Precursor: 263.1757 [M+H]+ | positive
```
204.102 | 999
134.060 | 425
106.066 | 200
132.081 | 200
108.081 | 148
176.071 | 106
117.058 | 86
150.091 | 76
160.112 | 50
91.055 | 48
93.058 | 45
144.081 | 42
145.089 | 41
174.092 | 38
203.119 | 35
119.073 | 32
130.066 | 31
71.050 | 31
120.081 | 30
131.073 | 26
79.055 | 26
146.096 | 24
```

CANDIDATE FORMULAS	C15H22N2O2 (+1.1 ppm), C8H22N8S (-1.5 ppm), C10H23ClN6 (+4.4 ppm), C8H19FN8O (+7.0 ppm); 7 CHNOPSFCl formulas within 10 ppm
FORMULA	C15H22N2O2
FRAGMENTS	204.102 C12H14NO2+, 134.060 C8H8NO+, 106.066 C7H8N+
GROUPS	amide; aniline nitrogen; benzene ring
SMILES	Cc1cc(NC2CCOC2)ccc1C(=O)NC(C)C
INSTRUMENT	Bruker timsTOF Pro 2
COLLISION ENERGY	40 eV
CCS	169.0
